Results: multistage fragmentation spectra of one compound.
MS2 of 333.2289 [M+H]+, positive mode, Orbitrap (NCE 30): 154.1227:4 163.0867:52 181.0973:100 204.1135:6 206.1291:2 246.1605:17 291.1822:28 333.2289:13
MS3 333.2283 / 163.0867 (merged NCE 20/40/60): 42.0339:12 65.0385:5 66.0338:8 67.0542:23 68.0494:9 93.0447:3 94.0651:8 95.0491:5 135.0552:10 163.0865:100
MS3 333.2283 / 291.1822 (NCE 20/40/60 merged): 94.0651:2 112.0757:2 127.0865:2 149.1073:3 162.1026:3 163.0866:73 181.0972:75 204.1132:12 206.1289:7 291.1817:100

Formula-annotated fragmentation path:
C18H29N4O2+, minus C9H18N2O gives C9H11N2O+
C18H29N4O2+, minus C3H6 gives C15H23N4O2+
Q: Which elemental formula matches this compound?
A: C18H28N4O2
Q: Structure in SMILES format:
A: CC1CN(C(=O)c2nn(C)c3c2CCCC3)CC1N1CCOCC1
